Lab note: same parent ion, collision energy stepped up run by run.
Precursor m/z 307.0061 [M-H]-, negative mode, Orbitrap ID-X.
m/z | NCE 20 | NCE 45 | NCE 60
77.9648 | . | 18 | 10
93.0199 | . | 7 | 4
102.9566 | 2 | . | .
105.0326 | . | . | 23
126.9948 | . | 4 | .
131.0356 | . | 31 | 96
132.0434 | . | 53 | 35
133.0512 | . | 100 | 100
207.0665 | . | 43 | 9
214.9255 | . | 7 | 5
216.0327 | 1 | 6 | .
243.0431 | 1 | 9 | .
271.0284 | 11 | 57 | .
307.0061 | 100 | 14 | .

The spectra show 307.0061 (C12H8ClN4O2S-) as the strongest signal at low energy, with 133.0512 (C6H5N4-) taking its place at high energy.
1. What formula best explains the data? C12H9ClN4O2S
2. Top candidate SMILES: O=S(=O)(Nc1cccn2ncnc12)c1ccccc1Cl
